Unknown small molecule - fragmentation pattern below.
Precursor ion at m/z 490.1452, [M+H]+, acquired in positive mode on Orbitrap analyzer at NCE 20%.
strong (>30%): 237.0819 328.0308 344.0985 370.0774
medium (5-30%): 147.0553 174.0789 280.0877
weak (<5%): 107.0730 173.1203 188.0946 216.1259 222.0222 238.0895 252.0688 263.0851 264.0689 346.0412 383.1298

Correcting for [M+H]+, the parent compound comes out at 490.1452 - 1.0073 = 489.1379 Da.
Formula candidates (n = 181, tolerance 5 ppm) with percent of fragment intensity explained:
C23H22ClF2N5O3 0.0 ppm, 82%
C20H25F2N3O7S -0.4 ppm, 83%
C24H20FN7O2S -0.8 ppm, 98%
C18H19F4N7O5 -0.9 ppm, 88%
C23H27N3O5S2 -2.6 ppm, 98%
Equal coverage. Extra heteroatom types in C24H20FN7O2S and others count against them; C23H27N3O5S2 stands (-2.6 ppm, RDBE 12).
Identify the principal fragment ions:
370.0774 C16H20NO5S2+, loss of C7H8N2
344.0985 C15H22NO4S2+, loss of C8H6N2O
328.0308 C13H14NO5S2+, loss of C10H14N2
237.0819 C12H15NO2S+, loss of C11H13N2O3S
147.0553 C8H7N2O+, loss of C15H21NO4S2
Parts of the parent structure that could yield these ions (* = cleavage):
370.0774 *C(=O)c1c(S(=O)(=O)CCC)c(S(=O)(=O)CCC)c2c(C)cccn12
344.0985 *c1c(S(=O)(=O)CCC)c(S(=O)(=O)CCC)c2c(C)cccn12
147.0553 *C(=O)NN=Cc1ccccc1
We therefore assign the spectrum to CCCS(=O)(=O)c1c(S(=O)(=O)CCC)c2c(C)cccn2c1C(=O)NN=Cc1ccccc1, a compound of formula C23H27N3O5S2.
